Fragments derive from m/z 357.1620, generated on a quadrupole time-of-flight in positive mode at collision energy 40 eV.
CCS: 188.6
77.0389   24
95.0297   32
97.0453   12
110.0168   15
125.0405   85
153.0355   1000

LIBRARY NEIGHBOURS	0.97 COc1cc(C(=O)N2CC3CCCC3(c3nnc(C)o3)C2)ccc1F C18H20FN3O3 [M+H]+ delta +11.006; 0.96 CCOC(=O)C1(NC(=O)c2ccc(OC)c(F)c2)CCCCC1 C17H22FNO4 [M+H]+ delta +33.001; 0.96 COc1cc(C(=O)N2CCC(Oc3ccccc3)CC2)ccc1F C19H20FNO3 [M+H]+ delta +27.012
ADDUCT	[M+H]+
CANDIDATE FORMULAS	C22H25ClO2 (+1.2 ppm), C20H21FN2O3 (+3.1 ppm), C19H29ClO2S (-8.3 ppm); 69 CHNOPSFCl formulas within 10 ppm
FORMULA	C20H21FN2O3
PRECURSOR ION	C20H22FN2O3+
FRAGMENTS	153.0355 C8H6FO2+, 125.0405 C7H6FO+, 95.0297 C6H4F+
RDBE	11
SMILES	COc1ccc(C(=O)N2CCCC(C(=O)Nc3ccccc3)C2)cc1F
NAME	1-(3-fluoro-4-methoxybenzoyl)-N-phenylpiperidine-3-carboxamide
